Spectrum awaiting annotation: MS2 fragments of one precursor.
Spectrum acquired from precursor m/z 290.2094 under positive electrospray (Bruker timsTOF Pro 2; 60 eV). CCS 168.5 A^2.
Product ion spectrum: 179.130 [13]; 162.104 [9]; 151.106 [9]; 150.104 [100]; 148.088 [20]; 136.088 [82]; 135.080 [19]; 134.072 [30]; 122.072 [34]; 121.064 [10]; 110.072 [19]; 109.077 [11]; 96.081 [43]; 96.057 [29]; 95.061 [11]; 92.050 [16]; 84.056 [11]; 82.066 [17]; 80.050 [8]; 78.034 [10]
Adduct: [M+H]+
Neutral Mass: 289.2015
Precursor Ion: C14H24N7+
Formula: C14H23N7
Rdbe: 7
Groups: tertiary amine; piperidine
Name: 2-(5-methyl-1H-1,2,4-triazol-3-yl)-1-[(1-propyl-1H-1,2,4-triazol-5-yl)methyl]piperidine
Smiles: CCCn1ncnc1CN1CCCCC1c1n[nH]c(C)n1
